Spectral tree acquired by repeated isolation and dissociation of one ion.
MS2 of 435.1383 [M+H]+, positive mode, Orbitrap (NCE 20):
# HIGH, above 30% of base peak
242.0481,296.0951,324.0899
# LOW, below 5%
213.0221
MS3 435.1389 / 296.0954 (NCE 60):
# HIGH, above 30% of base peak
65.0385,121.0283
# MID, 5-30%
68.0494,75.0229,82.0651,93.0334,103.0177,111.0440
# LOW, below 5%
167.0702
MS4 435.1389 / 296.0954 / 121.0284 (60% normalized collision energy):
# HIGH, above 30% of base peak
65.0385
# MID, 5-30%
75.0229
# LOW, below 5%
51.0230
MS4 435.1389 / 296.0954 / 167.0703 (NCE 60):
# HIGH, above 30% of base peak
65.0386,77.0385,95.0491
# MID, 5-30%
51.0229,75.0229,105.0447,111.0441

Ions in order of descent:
C21H24FN2O5S+, minus C7H6FNO gives C14H18NO4S+, minus C7H13NO2S gives C7H5O2+
Determine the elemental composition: C21H23FN2O5S
Canonical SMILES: CCOC(=O)c1cccc(S(=O)(=O)N2CCC(C(=O)Nc3ccc(F)cc3)CC2)c1
